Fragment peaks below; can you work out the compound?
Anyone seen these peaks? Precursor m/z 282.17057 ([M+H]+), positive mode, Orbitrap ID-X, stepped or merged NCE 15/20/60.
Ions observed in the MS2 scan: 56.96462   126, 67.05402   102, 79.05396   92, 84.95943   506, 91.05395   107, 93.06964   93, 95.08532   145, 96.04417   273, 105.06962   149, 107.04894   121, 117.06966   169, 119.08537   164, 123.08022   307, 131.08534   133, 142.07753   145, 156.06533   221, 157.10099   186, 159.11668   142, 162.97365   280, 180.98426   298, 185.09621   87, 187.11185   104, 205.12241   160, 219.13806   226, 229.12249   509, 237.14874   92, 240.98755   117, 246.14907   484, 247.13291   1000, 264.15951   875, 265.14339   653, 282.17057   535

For [M+H]+ the neutral molecule weighs 282.17057 - 1.0073 = 281.1633.
5 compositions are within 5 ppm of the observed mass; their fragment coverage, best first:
C15H23NO4 +2.1 ppm, 52%
C8H23N7O2S -0.4 ppm, 46%
C13H25F2NOS +2.9 ppm, 38%
C16H19N5 -2.7 ppm, 28%
C12H24FNO5 -2.0 ppm, 25%
Under C15H23NO4, m/z 117.06966 reads as C9H9+; under C8H23N7O2S it has no valid formula.
C15H23NO4 (+2.1 ppm, RDBE 5) gives the best fit to the product ions.
MS2 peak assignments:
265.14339 C15H21O4+, loss of ammonia (H3N)
264.15951 C15H22NO3+, loss of water (H2O)
247.13291 C15H19O3+, loss of H5NO
246.14907 C15H20NO2+, loss of two waters (H4O2)
229.12249 C15H17O2+, loss of H7NO2
123.08022 C8H11O+, loss of C7H13NO3
96.04417 C5H6NO+, loss of C10H18O3
Pretty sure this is Secocycloheximide A, C15H23NO4, SMILES C(=O)(O)CC(CC=C1CC(C)CC(C)C1=O)CC(N)=O.
